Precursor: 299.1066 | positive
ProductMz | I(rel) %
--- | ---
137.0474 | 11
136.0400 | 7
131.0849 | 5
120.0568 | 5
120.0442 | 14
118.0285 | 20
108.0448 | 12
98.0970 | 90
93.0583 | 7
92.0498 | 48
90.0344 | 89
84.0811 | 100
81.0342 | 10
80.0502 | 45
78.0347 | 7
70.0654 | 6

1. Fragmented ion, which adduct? [M+H]+
2. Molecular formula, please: C13H18N2O4S
3. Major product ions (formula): 98.0970 C6H12N+; 92.0498 C6H6N+; 90.0344 C6H4N+; 84.0811 C5H10N+; 80.0502 C5H6N+
4. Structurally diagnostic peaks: 84.0811 = tetrahydropyridinium (piperidine type)
5. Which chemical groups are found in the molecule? carboxylic acid; aniline nitrogen; sulfonamide; benzene ring; piperidine
6. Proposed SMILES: CC1CCCN(S(=O)(=O)Nc2cccc(C(=O)O)c2)C1
7. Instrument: Bruker timsTOF Pro 2
8. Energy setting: 60 eV
9. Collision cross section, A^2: 163.2
